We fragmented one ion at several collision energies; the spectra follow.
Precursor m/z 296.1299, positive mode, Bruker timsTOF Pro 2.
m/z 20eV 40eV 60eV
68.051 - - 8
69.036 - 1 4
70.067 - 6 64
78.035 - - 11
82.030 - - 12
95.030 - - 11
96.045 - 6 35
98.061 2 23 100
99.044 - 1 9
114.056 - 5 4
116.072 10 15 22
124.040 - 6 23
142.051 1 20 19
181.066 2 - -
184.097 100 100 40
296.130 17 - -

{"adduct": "[M+H]+", "formula": "C15H18FNO4", "smiles": "O=C(O)C1CCN(C(=O)CCCOc2cccc(F)c2)C1"}
